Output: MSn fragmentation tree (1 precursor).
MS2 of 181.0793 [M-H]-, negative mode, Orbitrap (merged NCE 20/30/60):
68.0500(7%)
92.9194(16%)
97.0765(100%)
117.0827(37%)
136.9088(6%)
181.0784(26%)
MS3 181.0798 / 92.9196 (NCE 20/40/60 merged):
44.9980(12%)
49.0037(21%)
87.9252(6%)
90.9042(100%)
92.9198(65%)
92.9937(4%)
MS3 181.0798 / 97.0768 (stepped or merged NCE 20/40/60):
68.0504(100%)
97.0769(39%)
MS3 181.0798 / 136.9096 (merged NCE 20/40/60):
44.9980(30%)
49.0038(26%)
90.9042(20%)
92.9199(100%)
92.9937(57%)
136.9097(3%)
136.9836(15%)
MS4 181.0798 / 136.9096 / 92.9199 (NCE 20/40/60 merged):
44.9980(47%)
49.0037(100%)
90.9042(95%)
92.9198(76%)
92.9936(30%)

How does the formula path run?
C6H11F2N2O2-, minus CH2F2O2 gives C5H9N2-
formula: C6H12F2N2O2
class: Organic acids and derivatives > Carboxylic acids and derivatives > Amino acids, peptides, and analogues
smiles: NCCCC(N)(C(=O)O)C(F)F
name: Eflornithine
